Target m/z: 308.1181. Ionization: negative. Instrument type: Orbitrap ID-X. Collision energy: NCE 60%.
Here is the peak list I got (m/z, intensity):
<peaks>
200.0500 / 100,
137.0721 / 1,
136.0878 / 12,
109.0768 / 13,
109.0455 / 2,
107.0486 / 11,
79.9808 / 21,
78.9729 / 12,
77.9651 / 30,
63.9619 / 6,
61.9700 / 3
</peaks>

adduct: [M-H]-
neutral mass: 309.1259
precursor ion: C13H18N5O2S-
fragments: 200.0500 C7H10N3O2S-, 109.0768 C6H9N2-, 107.0486 C5H5N3-, 79.9808 H2NO2S-, 78.9729 HNO2S-, 77.9651 NO2S-, 63.9619 O2S-
formula: C13H19N5O2S
rdbe: 7
groups: sulfonamide; imidazole; pyrazole
smiles: CCc1cc(CNS(=O)(=O)c2cn3c(n2)CCCC3)[nH]n1
